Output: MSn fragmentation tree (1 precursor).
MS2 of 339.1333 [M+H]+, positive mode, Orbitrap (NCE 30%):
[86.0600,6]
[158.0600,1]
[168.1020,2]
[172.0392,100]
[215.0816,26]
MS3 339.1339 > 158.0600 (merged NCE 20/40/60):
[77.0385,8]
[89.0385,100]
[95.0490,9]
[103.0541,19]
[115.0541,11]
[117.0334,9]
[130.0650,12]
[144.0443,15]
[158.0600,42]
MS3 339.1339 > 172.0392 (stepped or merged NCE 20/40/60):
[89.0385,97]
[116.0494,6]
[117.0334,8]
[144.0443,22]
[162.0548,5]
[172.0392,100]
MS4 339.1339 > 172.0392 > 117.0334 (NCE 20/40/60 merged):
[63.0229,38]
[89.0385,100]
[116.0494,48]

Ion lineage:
C19H19N2O4+ -(C9H11NO3)-> C10H8NO+
C19H19N2O4+ -(C9H13NO2)-> C10H6NO2+ -(C2HNO)-> C8H5O+
Formula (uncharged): C19H18N2O4
Proposed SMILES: Cc1ccc(C2COCCN2C(=O)c2c[nH]c(=O)c3ccccc23)o1
